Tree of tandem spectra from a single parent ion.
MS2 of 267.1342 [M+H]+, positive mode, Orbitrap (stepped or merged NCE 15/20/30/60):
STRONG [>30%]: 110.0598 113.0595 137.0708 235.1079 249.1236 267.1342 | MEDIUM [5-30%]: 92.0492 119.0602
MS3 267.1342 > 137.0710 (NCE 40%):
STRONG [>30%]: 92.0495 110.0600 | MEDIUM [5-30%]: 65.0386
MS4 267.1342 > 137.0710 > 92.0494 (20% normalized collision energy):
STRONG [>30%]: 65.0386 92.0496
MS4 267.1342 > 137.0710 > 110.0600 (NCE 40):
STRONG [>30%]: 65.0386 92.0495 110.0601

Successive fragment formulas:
C13H19N2O4+ -(C6H10O3)-> C7H9N2O+ -(CH3NO)-> C6H6N+
C13H19N2O4+ -(C6H10O3)-> C7H9N2O+ -(CHN)-> C6H8NO+
Molecular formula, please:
C13H18N2O4
Annotated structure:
CC(COC)(CC(=O)O)NC(=O)c1cccc(C)n1
